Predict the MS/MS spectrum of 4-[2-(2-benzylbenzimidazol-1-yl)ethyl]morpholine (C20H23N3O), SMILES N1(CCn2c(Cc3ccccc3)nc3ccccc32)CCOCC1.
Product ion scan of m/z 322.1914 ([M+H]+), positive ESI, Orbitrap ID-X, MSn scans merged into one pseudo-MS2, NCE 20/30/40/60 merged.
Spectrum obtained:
114.0911  100%, 322.1913  24%, 70.0649  22%, 42.0338  17%, 84.0805  5%, 44.0495  2%, 55.0416  2%, 68.0493  2%
